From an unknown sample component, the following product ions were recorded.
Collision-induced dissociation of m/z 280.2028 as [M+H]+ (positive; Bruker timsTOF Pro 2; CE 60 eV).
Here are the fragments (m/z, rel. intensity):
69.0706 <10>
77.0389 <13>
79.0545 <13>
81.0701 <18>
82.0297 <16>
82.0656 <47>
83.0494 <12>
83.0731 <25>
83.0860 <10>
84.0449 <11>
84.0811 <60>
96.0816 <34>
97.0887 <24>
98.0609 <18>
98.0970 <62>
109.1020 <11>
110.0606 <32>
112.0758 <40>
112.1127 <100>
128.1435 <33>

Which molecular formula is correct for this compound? C15H25N3O2. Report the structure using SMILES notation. CCc1cc(CNC(=O)N2CCCC(C)(C)CC2)on1.
